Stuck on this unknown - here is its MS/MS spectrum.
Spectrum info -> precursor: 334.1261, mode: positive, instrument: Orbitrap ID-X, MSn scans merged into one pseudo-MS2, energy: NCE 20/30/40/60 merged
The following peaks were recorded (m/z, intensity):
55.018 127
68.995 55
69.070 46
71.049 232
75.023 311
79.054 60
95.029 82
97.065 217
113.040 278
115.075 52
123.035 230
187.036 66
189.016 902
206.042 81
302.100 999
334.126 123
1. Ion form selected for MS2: [M+H]+
2. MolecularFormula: C15H18F3NO4
3. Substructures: amide; methoxy; benzene ring; trifluoromethyl
4. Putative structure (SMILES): C1CCC(C(COC)NC(=O)c2ccc(OC(F)(F)F)cc2)O1
